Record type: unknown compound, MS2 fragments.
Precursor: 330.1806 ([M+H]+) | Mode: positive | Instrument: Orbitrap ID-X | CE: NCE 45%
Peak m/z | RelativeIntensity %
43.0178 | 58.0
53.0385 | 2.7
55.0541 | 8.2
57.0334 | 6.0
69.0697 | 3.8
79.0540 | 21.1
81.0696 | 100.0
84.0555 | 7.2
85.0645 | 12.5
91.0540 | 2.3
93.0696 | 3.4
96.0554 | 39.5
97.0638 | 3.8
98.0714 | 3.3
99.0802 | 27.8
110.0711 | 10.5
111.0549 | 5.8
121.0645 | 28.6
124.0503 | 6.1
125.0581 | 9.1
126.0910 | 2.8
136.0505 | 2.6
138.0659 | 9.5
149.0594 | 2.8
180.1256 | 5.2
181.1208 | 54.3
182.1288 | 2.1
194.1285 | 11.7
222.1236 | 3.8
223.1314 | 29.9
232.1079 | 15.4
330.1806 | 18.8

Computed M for [M+H]+: 330.1806 - 1.0073 = 329.1733
The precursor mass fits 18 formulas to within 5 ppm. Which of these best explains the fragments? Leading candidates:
C13H24ClN7O +0.7 ppm, 99%
C12H24N7O2P +1.3 ppm, 97%
C18H23N3O3 -1.9 ppm, 99%
C11H20FN9O2 +2.8 ppm, 99%
C11H23N9OS -4.0 ppm, 99%
Result: C18H23N3O3 (-1.9 ppm, RDBE 9). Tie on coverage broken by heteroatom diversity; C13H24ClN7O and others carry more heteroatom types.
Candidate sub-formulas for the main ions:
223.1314 C11H17N3O2+, loss of C7H7O
181.1208 C9H15N3O+, loss of C9H9O2
121.0645 C8H9O+, loss of C10H15N3O2
99.0802 C6H11O+, loss of C12H13N3O2
96.0554 C4H6N3+, loss of C14H18O3
81.0696 C6H9+, loss of C12H15N3O3
43.0178 C2H3O+, loss of C16H21N3O2
Fragment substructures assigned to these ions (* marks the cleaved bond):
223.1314 *CC(=O)Nc1cnn(CC2CCCCO2)c1
181.1208 *Nc1cnn(CC2CCCCO2)c1
121.0645 *COc1ccccc1C
99.0802 *CC1CCCCO1
Structure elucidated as Cc1ccccc1OCC(=O)Nc1cnn(CC2CCCCO2)c1; its formula is C18H23N3O3.
